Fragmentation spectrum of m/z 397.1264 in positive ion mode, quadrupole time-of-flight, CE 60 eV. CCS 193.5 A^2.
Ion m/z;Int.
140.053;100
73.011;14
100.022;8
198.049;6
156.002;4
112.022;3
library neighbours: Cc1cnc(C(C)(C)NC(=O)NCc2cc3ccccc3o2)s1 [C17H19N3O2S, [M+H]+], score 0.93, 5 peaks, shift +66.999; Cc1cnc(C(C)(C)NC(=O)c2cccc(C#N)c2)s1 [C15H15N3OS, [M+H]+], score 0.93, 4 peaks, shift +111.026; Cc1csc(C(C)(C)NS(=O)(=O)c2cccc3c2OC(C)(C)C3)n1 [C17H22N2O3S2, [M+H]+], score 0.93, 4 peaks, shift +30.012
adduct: [M+H]+
candidate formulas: C18H22ClFN4OS (+1.1 ppm), C16H21N4O6P (-1.9 ppm), C14H21FN2O10 (+2.8 ppm), C16H22ClN6O2P (-9.9 ppm); 175 CHNOPSFCl formulas within 10 ppm
formula: C18H22ClFN4OS
smiles: Cc1cnc(C(C)(C)NC(=O)NC2CCN(c3ccc(Cl)c(F)c3)C2)s1
